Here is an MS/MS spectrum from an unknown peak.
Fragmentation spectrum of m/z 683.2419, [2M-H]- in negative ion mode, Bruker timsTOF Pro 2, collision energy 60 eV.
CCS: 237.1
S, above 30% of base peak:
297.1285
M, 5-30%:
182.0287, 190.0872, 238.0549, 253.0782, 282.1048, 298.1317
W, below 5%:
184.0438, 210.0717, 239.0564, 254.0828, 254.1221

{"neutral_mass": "342.1249", "fragments": "238.0549 C11H12NO3S-; 190.0872 C11H12NO2-; 182.0287 C8H8NO2S-", "formula": "C15H22N2O5S", "rdbe": "6", "smiles": "CC(NC(=O)C(C)(C)C(=O)O)c1ccc(S(=O)(=O)N(C)C)cc1"}
